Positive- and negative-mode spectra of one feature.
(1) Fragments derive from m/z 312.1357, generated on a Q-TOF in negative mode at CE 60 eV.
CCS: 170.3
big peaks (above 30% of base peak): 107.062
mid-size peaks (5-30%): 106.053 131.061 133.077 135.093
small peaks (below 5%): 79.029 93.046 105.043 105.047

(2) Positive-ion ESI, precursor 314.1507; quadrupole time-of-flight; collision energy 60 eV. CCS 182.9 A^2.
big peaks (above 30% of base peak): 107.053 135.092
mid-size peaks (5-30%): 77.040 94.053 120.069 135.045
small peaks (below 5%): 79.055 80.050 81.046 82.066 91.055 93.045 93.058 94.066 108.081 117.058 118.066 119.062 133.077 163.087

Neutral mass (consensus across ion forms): 313.1430 from 312.1357 as [M-H]-; 313.1434 from 314.1507 as [M+H]+
Give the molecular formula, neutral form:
C17H19N3O3
Product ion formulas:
from the [M-H]- precursor, 135.093 C8H11N2-; 133.077 C8H9N2-; 131.061 C8H7N2-; 107.062 C6H7N2-; 106.053 C6H6N2-
What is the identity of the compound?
4-[(2-{5H,6H,7H,8H-imidazo[1,2-a]pyridin-2-yl}acetamido)methyl]benzoic acid
Elucidated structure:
O=C(Cc1cn2c(n1)CCCC2)NCc1ccc(C(=O)O)cc1
